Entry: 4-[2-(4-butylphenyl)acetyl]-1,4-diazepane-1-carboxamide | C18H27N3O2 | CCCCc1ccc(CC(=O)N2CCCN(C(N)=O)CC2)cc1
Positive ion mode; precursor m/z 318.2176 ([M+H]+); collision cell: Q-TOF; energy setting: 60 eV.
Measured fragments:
over 30%:
91.055 [C7H7+] 101.108 [C5H13N2+] 105.070 [C8H9+]
5 to 30%:
73.077 [C3H9N2+] 84.081 [C5H10N+] 99.056 [C4H7N2O+] 99.092 [C5H11N2+] 103.055 [C8H7+] 104.062 [C8H8+] 147.117 [C11H15+]
up to 5%:
77.039 [C6H5+] 79.055 [C6H7+] 98.085 [C5H10N2+] 119.086 [C9H11+] 127.087 [C6H11N2O+]
CCS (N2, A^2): 182.6
